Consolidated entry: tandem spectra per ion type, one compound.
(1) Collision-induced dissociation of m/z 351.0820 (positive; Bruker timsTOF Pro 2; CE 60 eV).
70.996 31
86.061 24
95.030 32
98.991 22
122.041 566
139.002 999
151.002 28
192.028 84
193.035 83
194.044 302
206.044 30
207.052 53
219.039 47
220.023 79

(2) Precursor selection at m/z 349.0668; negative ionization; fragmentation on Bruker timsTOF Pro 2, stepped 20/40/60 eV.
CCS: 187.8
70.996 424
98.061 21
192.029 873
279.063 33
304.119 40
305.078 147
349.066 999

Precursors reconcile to 350.0747 from 351.0820 as [M+H]+, 350.0741 from 349.0668 as [M-H]-.
{"formula": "C16H15FN2O4S", "fragments": "from the [M-H]- precursor, 305.078 C15H14FN2O2S-; 279.063 C13H12FN2O2S-; 192.029 C10H7FNS-", "smiles": "Cc1nc(-c2ccc(F)cc2)sc1C(=O)N1CCOC(C(=O)O)C1"}
